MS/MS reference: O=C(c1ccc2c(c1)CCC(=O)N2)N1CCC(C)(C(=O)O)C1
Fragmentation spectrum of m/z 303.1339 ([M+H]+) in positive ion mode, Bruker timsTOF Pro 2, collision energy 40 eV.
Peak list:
118.066 0.09
146.061 0.12
174.056 1.00
